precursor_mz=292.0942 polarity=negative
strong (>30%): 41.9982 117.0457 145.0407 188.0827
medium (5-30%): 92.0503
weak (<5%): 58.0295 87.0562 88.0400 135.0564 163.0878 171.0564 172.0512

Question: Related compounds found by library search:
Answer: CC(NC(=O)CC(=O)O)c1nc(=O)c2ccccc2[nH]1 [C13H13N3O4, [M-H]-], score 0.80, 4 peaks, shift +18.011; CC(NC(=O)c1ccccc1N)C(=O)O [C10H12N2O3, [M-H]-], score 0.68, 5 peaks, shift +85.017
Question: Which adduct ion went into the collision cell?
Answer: [M-H]-
Question: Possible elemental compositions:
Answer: C13H15N3O5 (+1.0 ppm), C10H19ClF3NO3 (+3.1 ppm), C8H16ClN7O3 (+4.0 ppm); 17 CHNOPSFCl formulas within 5 ppm
Question: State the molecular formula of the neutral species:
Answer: C13H15N3O5
Question: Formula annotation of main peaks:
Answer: 188.0827 C10H10N3O-; 145.0407 C8H5N2O-; 117.0457 C7H5N2-; 92.0503 C6H6N-; 41.9982 CNO-
Question: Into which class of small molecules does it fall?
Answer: Benzenoids / Benzene and substituted derivatives
Question: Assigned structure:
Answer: CC(NC(=O)CC(=O)O)C(=O)Nc1ccccc1C(N)=O
Question: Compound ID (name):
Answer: 3-[[1-(2-carbamoylanilino)-1-oxopropan-2-yl]amino]-3-oxopropanoic acid
Question: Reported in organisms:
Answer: Penicillium chrysogenum
Question: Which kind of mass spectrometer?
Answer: Orbitrap ID-X
Question: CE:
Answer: 60% (normalized)
